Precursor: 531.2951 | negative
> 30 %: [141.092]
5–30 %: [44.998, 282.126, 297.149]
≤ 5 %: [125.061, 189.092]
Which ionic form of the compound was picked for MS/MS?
[M+HCOO]-
What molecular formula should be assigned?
C29H42O6
Write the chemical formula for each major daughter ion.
297.149 C19H21O3-; 282.126 C18H18O3-; 141.092 C8H13O2-; 125.061 C7H9O2-; 44.998 CHO2-
How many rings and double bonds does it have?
9
Any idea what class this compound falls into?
Lipids and lipid-like molecules > Steroids and steroid derivatives > Pregnane steroids
Compound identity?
Hydrocortisone cypionate
Structure, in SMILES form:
CC12CCC(=O)C=C1CCC1C2C(O)CC2(C)C1CCC2(O)C(=O)COC(=O)CCC1CCCC1
Instrument:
Orbitrap ID-X
CE:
NCE 60
